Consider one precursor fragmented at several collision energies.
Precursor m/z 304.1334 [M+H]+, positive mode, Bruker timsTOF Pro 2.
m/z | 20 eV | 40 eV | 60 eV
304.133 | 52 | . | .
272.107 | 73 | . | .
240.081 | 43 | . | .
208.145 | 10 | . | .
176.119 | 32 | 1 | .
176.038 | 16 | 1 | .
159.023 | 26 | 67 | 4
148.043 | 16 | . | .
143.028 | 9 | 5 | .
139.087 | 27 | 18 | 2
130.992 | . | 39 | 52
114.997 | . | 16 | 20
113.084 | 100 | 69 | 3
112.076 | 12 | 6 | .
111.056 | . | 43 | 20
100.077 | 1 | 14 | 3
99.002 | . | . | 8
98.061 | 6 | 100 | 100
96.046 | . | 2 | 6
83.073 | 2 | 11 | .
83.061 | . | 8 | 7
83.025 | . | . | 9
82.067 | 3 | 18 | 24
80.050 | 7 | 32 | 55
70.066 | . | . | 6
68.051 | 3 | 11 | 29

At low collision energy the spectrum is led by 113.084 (C6H11NO+); at high energy, 98.061 (C5H8NO+) takes over.
1. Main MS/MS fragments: 272.107 C11H18N3O3S+, 240.081 C10H14N3O2S+, 176.038 C6H10NO3S+, 159.023 C5H7N2O2S+, 148.043 C5H10NO2S+, 130.992 C3H3N2O2S+, 114.997 C3H3N2OS+, 113.084 C6H11NO+
2. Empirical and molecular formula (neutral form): C12H21N3O4S
3. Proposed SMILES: CCn1nccc1S(=O)(=O)N1CC(OC)CC1COC
